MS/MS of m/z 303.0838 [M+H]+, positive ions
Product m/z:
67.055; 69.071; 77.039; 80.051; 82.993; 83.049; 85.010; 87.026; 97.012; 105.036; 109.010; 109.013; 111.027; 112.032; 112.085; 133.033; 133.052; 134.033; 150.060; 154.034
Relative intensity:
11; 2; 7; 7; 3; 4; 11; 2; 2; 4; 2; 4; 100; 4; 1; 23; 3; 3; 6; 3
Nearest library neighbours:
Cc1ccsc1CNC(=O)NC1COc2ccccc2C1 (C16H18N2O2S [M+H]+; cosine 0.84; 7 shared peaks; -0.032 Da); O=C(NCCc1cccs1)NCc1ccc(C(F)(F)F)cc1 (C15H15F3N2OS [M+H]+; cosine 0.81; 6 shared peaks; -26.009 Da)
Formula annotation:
C12H18N2O3S2
Annotated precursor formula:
C12H19N2O3S2+
Anyone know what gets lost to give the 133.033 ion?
C7H10N2OS
Annotated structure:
O=C(NCCc1cccs1)NC1CCCS(=O)(=O)C1
Name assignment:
1-(1,1-dioxo-1lambda6-thian-3-yl)-3-[2-(thiophen-2-yl)ethyl]urea
Which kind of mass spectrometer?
Bruker timsTOF Pro 2
Collision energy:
60 eV
Collision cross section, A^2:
167.6
